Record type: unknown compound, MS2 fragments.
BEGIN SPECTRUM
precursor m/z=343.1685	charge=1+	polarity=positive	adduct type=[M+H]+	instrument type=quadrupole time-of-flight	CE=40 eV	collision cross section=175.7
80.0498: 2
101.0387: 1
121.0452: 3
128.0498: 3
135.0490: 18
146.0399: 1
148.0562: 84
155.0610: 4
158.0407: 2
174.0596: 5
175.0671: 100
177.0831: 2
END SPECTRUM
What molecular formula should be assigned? C17H19FN6O
Inferred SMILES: COC1CN(Cc2ccnn2-c2ccc(F)cc2)CC1c1c[nH]nn1
